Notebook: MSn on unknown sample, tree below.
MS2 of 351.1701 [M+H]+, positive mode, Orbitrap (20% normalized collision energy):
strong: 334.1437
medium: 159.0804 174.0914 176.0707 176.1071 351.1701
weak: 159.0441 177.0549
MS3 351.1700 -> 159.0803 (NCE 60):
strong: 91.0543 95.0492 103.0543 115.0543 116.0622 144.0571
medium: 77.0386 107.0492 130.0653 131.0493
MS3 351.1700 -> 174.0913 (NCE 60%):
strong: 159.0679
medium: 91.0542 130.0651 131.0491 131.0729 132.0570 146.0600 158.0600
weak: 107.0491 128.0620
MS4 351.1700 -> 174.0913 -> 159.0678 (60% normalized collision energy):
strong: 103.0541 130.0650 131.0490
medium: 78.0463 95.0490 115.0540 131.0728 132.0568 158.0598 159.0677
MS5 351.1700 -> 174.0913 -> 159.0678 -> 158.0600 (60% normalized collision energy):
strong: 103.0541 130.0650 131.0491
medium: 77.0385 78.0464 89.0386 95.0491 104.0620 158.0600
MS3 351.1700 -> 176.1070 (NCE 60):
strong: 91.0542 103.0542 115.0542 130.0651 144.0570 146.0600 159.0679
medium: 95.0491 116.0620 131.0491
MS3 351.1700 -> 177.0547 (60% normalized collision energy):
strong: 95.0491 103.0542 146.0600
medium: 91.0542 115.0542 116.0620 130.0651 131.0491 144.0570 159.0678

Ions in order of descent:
C21H23N2O3+ -(C10H12N2O2)-> C11H11O+
C21H23N2O3+ -(C10H11NO2)-> C11H12NO+ -(CH3)-> C10H9NO+ -(H)-> C10H8NO+
C21H23N2O3+ -(C10H9NO2)-> C11H14NO+
Q: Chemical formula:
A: C21H22N2O3
Q: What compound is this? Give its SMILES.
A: c12ccc(O)cc1C1(CC1)CN(C(=O)CCc1ccccc1C(N)=O)C2
